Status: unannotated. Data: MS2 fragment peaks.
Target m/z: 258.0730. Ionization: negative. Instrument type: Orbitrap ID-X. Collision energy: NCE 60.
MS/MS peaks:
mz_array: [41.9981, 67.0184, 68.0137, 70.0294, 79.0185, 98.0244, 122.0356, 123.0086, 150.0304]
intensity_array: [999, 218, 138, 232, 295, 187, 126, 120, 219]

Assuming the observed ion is [M-H]-, M is 258.0730 + 1.0073 = 259.0803 Da.
Formula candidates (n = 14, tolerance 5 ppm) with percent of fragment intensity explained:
C9H13N3O6 -0.6 ppm, 100%
C11H18NO2PS +2.7 ppm, 82%
C10H17N3OS2 -4.0 ppm, 79%
C10H14FN3O2S +4.6 ppm, 95%
Fragment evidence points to C9H13N3O6; deviation -0.6 ppm, 5 rings plus double bonds.
Fragment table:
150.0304 C6H4N3O2-, loss of C3H8O4
122.0356 C5H4N3O-, loss of C4H8O5
79.0185 C5H3O-, loss of C4H9N3O5
68.0137 C3H2NO-, loss of C6H10N2O5
67.0184 C4H3O-, loss of C5H9N3O5
41.9981 CNO-, loss of C8H12N2O5; cyanate
Which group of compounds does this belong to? 3-ribofuranosylpyrazoles
So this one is Pyrazofurin, C9H13N3O6, with SMILES O1C(CO)C(O)C(O)C1c1[nH]nc(C(N)=O)c1O.
